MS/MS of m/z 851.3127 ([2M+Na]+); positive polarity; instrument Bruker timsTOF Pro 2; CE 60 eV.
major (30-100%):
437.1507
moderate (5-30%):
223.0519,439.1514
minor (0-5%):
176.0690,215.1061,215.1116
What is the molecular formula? C22H26N2O4S. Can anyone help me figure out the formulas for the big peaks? 437.1507 C22H26N2NaO4S+. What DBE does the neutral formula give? 11. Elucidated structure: CC(NC(=O)C1CC12CC(C)(C)Oc1ccccc12)c1cccc(S(N)(=O)=O)c1.
